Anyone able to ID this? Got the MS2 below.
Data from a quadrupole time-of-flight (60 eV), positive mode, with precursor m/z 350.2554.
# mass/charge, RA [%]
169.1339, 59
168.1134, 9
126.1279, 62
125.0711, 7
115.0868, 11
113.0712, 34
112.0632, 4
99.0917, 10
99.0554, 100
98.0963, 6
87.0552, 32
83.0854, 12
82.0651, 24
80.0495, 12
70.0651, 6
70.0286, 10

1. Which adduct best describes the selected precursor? [M+H]+
2. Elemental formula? C18H31N5O2
3. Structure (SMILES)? Cc1cc(CN2CCN(C(=O)NCCN3CCCC(C)C3)CC2)no1
